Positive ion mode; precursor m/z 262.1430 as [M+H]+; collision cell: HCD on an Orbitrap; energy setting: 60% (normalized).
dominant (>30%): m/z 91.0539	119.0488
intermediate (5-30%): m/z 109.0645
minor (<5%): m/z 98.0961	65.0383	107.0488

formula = C15H19NO3
smiles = Cc1ccccc1C(=O)NC1(C(=O)O)CCCCC1
